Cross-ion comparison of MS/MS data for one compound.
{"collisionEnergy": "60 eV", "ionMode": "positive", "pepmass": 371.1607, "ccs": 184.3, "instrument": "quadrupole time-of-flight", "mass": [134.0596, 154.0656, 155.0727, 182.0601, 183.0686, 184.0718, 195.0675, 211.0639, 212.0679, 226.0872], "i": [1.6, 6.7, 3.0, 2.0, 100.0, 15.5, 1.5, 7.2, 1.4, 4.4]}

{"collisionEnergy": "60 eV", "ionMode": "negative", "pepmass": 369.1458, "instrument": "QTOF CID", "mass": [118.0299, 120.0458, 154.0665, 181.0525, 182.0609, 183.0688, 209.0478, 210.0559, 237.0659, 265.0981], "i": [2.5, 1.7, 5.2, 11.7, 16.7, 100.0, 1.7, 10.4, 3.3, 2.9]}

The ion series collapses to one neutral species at 370.1534 from 371.1607 as [M+H]+; 370.1531 from 369.1458 as [M-H]-.
1. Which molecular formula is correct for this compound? C20H22N2O5
2. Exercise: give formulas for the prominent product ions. from the [M+H]+ precursor, 226.0872 C14H12NO2+, 211.0639 C13H9NO2+, 183.0686 C12H9NO+, 154.0656 C11H8N+
3. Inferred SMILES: COc1ccc(Nc2ccccc2C(=O)N2CCOC(CC(=O)O)C2)cc1
